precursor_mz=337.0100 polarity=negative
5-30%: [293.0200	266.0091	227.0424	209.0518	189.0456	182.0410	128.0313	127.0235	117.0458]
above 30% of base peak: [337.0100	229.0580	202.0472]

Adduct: [M-H]-
Candidate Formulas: C14H8F2N2O4S (0.0 ppm), C12H3ClN10O (-2.1 ppm), C14H6ClF3N4O (-2.8 ppm); 67 CHNOPSFCl formulas within 5 ppm
Formula: C14H8F2N2O4S
Neutral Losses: CO2 (carbon dioxide) to 293.0200
Groups: carboxylic acid; aniline nitrogen; nitrile; sulfonamide; benzene ring; aryl fluoride
Smiles: N#Cc1ccccc1S(=O)(=O)Nc1cc(F)c(F)cc1C(=O)O
Instrument: Orbitrap ID-X, MSn scans merged into one pseudo-MS2
Collision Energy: NCE 20/30/40/60 merged
